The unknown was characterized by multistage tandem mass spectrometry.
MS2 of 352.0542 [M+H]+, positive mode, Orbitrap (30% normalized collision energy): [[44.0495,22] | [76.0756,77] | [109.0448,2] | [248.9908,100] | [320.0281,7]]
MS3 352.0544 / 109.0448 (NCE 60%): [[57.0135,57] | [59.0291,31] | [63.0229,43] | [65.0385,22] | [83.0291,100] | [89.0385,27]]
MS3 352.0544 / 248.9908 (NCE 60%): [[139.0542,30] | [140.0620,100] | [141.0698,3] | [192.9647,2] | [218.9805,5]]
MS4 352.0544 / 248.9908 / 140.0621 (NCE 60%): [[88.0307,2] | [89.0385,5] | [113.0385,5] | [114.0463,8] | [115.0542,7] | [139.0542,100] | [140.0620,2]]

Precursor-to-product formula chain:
C16H19BrNO3+, minus C4H9NO2 gives C12H10BrO+, minus CH2BrO gives C11H8+
1. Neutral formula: C16H18BrNO3
2. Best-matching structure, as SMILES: COCCNC(=O)Cc1c(OC)ccc2cc(Br)ccc12
3. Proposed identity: 2-(6-bromo-2-methoxynaphthalen-1-yl)-N-(2-methoxyethyl)acetamide
